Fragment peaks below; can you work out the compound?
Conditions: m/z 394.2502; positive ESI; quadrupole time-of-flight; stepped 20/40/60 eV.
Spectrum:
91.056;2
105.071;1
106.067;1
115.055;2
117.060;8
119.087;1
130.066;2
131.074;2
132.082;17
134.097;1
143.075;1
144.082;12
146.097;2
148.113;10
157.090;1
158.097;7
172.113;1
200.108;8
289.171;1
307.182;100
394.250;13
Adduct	[M+H]+
Neutral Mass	393.2416
Precursor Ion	C24H32N3O2+
Formula	C24H31N3O2
Rdbe	11
Groups	lactam; tertiary amine; aniline nitrogen; benzene ring; morpholine
Smiles	Cc1cc(C)c(N2CCC(Nc3ccccc3CN3CCOCC3)C2=O)c(C)c1
